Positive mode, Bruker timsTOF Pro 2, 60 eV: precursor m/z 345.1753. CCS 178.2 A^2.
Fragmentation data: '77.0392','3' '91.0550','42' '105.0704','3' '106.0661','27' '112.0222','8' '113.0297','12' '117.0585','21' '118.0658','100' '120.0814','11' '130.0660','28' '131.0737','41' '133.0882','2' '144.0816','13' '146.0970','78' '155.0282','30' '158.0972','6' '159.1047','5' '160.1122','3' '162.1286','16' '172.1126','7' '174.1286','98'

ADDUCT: [M+H]+
NEUTRAL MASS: 344.1671
DIAGNOSTIC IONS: 91.0550 = benzyl/tropylium
FORMULA: C18H24N4OS
GROUPS: aniline nitrogen; urea; benzene ring; piperidine; thiazole
SMILES: Cc1ncsc1CNC(=O)NCc1ccccc1N1CCCCC1
NAME: 3-[(4-methyl-1,3-thiazol-5-yl)methyl]-1-{[2-(piperidin-1-yl)phenyl]methyl}urea
